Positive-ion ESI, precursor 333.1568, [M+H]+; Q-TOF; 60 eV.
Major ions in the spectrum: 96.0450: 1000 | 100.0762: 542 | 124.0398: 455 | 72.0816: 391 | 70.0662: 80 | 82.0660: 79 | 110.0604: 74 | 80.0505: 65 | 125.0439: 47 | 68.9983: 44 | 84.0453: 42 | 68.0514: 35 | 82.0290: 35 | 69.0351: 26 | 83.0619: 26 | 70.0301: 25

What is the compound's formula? C16H20N4O4. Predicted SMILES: Cc1cc(CC(=O)N2CC(C)OC(c3nc(C4CC4)no3)C2)no1.
